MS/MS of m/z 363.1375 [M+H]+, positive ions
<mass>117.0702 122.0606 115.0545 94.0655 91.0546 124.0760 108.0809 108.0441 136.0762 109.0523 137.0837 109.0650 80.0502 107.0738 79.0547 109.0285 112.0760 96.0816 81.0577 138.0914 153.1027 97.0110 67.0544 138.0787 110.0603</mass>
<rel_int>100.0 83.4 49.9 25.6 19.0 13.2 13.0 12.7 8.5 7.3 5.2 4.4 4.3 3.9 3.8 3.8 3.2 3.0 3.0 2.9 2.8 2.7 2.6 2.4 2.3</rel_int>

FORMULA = C18H22N2O4S
FRAGMENTS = 122.0606 C7H8NO+, 117.0702 C9H9+, 115.0545 C9H7+
SMILES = C1CS(=O)(=O)C2(CN(C(=O)C3Cc4ccccc4C3)C2)C1C(=O)NC
NAME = 2-(2,3-dihydro-1H-indene-2-carbonyl)-N-methyl-5,5-dioxo-5lambda6-thia-2-azaspiro[3.4]octane-8-carboxamide
INSTRUMENT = Bruker timsTOF Pro 2
COLLISION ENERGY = 60 eV
CCS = 184.3
